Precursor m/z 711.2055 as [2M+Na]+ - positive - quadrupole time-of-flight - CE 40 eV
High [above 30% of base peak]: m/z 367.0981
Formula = C17H14F2N4O2
Name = 2-(2,5-difluorophenyl)-N-{2-[5-(pyridin-2-yl)-1,2,4-oxadiazol-3-yl]ethyl}acetamide
Smiles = O=C(Cc1cc(F)ccc1F)NCCc1noc(-c2ccccn2)n1
